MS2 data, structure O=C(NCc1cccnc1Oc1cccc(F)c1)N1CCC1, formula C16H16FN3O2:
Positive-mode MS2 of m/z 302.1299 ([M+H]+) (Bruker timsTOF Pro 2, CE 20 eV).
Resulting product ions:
No. | mz | Int.
--- | --- | ---
1 | 84.0450 | 4
2 | 190.0671 | 9
3 | 202.0666 | 100
4 | 245.0727 | 18
5 | 302.1305 | 43
CCS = 169.7
